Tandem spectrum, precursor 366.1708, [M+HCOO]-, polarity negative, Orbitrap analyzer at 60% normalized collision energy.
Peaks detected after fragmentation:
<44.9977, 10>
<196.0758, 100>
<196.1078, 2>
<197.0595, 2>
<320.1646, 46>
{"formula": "C21H23NO2", "fragments": "320.1646 C21H22NO2-", "smiles": "O=C(CCC1CCCC1)Nc1ccc(C(=O)c2ccccc2)cc1"}
